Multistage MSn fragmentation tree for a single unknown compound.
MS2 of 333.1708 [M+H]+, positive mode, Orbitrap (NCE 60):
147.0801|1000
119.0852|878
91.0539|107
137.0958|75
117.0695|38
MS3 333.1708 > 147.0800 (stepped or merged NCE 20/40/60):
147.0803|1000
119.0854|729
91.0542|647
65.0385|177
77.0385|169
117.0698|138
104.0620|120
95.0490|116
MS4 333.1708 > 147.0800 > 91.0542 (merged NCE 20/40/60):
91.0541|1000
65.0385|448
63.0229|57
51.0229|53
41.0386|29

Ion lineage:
C20H21N4O+ -(C10H10N4)-> C10H11O+ -(C3H4O)-> C7H7+
Elemental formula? C20H20N4O
Best-matching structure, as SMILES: Cc1cc(C)c(C(=O)NCc2nccnc2-c2cccnc2)c(C)c1
